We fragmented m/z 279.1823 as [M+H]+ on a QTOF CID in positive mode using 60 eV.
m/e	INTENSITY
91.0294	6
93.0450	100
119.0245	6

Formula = C14H22N4O2
Smiles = CCC(CC)NC(=O)Nc1cccc(C(=O)N(C)C)n1
